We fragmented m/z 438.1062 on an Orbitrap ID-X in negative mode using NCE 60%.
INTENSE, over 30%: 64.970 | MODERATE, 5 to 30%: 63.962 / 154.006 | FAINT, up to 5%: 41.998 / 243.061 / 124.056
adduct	[M-H]-
candidate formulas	C20H23ClFN3O3S (+0.5 ppm), C31H18ClN (+1.6 ppm), C13H26Cl2F2N5O3P (+3.7 ppm), C18H14FN9O4 (-4.1 ppm); 126 CHNOPSFCl formulas within 5 ppm
formula	C20H23ClFN3O3S
diagnostic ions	41.998 = cyanate
rdbe	10
smiles	O=C(NCCCS(=O)(=O)N1CCN(c2ccc(F)cc2)CC1)c1ccc(Cl)cc1
